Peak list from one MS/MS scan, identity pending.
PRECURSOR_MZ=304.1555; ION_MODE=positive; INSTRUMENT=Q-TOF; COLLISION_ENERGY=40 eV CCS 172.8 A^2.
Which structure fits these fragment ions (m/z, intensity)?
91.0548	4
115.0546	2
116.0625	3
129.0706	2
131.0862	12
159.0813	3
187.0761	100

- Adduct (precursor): [M+H]+
- Which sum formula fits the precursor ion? C17H22NO4+
- Assigned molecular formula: C17H21NO4
- Rings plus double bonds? 8
- Annotated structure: Cc1ccc(C)c2c(C)c(C(=O)NCC3OCCCO3)oc12
